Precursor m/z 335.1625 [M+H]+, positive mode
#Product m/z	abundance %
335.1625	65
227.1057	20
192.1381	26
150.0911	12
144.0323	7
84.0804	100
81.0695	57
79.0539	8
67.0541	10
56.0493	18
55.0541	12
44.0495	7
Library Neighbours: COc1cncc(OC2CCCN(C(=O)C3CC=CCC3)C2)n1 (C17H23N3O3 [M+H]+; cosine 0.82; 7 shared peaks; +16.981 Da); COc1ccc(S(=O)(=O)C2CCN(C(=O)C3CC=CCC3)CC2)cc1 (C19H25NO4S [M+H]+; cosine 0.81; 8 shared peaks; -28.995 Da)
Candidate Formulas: C17H23ClN4O (-2.4 ppm), C18H18N6O (+3.0 ppm), C14H23FN2O6 (+3.6 ppm), C18H26N2S2 (+4.4 ppm); 24 CHNOPSFCl formulas within 5 ppm
Formula: C17H23ClN4O
Fragments: 227.1057 C10H16ClN4+; 192.1381 C12H18NO+; 150.0911 C9H12NO+; 84.0804 C5H10N+; 81.0695 C6H9+; 67.0541 C5H7+; 56.0493 C3H6N+; 55.0541 C4H7+
Diagnostic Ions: 84.0804 = tetrahydropyridinium (piperidine type)
Smiles: CN(c1ncc(Cl)cn1)C1CCN(C(=O)C2CC=CCC2)CC1
Instrument: Orbitrap ID-X, MSn scans merged into one pseudo-MS2
Collision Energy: stepped or merged NCE 20/30/40/60
